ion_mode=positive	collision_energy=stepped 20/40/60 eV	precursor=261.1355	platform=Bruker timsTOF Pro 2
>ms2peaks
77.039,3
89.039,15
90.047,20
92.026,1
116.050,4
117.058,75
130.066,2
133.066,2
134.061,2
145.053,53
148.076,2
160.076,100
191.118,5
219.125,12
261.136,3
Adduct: [M+H]+
Formula: C13H16N4O2
Smiles: COc1ccc(-n2cc(CN(C)C(C)=O)nn2)cc1
